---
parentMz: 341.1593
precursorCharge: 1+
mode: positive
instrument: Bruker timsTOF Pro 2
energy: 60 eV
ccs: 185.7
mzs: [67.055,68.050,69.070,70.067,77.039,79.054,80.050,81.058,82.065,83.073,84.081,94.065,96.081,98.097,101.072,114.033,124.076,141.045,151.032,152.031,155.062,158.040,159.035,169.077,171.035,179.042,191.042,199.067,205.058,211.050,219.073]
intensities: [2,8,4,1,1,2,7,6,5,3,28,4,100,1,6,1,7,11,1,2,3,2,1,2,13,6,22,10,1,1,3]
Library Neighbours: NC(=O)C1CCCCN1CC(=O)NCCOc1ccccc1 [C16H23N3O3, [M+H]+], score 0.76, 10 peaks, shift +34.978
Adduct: [M+H]+
Formula: C16H19F3N4O
Diagnostic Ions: 84.081 = tetrahydropyridinium (piperidine type)
Smiles: CNC(=O)CN1CCC(Nc2cc(C#N)ccc2C(F)(F)F)CC1
